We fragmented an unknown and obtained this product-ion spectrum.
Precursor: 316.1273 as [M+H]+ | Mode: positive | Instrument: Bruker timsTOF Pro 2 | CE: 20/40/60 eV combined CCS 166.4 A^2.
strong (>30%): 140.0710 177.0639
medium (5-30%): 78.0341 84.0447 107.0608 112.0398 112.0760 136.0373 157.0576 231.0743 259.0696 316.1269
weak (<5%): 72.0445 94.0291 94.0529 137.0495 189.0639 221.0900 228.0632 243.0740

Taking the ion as [M+H]+, the neutral mass is 316.1273 - 1.0073 = 315.1200 Da.
43 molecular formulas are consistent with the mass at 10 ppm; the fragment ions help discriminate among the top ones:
C15H20F2NO2P +0.2 ppm, 99%
C14H16F3N3O2 +1.8 ppm, 100%
C10H18N7O3P -2.7 ppm, 99%
C11H18ClN7O2 -3.3 ppm, 99%
C12H21N5OS2 +4.0 ppm, 100%
Both C14H16F3N3O2 and C12H21N5OS2 account for the product ions equally. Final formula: C14H16F3N3O2 (+1.8 ppm, RDBE 7).
Assigned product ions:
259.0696 C11H10F3N2O2+, loss of C3H7N
177.0639 C7H8F3N2+, loss of C7H9NO2
140.0710 C7H10NO2+, loss of C7H7F3N2
112.0760 C6H10NO+, loss of C8H7F3N2O
84.0447 C4H6NO+, loss of C10H11F3N2O
Structure: FC(F)(F)CN(C(=O)C1CC(=O)N(CC)C1)c1ccccn1 (C14H16F3N3O2).
